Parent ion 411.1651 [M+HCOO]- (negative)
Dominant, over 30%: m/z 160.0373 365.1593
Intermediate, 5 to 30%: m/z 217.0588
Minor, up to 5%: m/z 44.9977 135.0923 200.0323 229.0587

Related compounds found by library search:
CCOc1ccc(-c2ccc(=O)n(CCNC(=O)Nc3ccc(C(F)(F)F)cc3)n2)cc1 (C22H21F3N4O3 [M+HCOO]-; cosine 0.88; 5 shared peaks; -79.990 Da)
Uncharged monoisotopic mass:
366.1667
Provide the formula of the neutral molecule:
C18H21F3N4O
What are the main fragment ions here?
365.1593 C18H20F3N4O-, 160.0373 C7H5F3N-
List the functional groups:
amide, tertiary amine, benzene ring, piperidine, pyrazole, trifluoromethyl
Proposed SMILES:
Cn1nccc1C1CCCN(CC(=O)Nc2cccc(C(F)(F)F)c2)C1
Which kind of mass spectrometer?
Orbitrap ID-X
Which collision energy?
merged NCE 15/20/60
